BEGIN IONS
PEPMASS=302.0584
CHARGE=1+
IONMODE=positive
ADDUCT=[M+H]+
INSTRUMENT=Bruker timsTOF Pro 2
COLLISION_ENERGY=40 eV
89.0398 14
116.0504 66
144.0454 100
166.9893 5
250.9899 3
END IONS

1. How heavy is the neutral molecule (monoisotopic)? 301.0521
2. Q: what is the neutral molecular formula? C14H11N3O3S
3. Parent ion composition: C14H12N3O3S+
4. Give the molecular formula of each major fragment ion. 166.9893 C6H3N2O2S+, 144.0454 C9H6NO+, 116.0504 C8H6N+
5. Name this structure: 2-{[(indolizin-2-yl)formamido]methyl}-1,3-thiazole-4-carboxylic acid
6. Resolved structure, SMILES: OC(=O)c1csc(CNC(=O)c2cc3ccccn3c2)n1
